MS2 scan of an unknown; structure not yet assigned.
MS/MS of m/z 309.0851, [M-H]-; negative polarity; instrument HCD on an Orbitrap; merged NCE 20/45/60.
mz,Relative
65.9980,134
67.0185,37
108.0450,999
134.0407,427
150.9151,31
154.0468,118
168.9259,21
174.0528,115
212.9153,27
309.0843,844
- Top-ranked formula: C15H13F3N2O2
- Molecular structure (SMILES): Cc1cc(NC(=O)C(C#N)=C(O)C2CC2)ccc1C(F)(F)F
- Proposed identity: Laflunimus
